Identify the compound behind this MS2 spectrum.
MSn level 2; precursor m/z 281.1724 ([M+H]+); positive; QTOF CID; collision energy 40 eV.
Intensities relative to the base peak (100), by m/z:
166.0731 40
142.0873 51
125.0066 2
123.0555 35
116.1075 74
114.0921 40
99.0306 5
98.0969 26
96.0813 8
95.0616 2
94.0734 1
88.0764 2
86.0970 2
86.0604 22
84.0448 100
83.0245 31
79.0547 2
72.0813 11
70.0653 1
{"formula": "C12H20N6O2", "smiles": "C1CCOC(C)CN1C(=O)NCc1nnnn1C1CC1", "name": "N-[(1-cyclopropyl-1H-1,2,3,4-tetrazol-5-yl)methyl]-2-methyl-1,4-oxazepane-4-carboxamide"}
